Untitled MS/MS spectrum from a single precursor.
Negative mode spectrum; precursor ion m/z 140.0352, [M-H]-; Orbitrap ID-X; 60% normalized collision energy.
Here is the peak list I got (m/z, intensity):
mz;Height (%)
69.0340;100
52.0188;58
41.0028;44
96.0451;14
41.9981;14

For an [M-H]- ion, the uncharged species has mass 140.0352 + 1.0073 = 141.0425 Da.
How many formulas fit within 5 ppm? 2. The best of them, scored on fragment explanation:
C4H9F2NS +0.7 ppm, 0%
C6H7NO3 -0.8 ppm, 100%
Second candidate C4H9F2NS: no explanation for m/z 96.0451. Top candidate C6H7NO3: C5H6NO-.
Looks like C6H7NO3 is the answer: fragments fit, -0.8 ppm, RDBE 4.
Annotated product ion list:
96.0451 C5H6NO-, loss of carbon dioxide (CO2)
52.0188 C3H2N-, loss of C3H4O3
Product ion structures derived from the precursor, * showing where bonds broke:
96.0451 *c1ocnc1CC
The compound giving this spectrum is 4-ETHYL-1,3-OXAZOLE-5-CARBOXYLIC ACID, C6H7NO3, SMILES CCc1ncoc1C(=O)O.
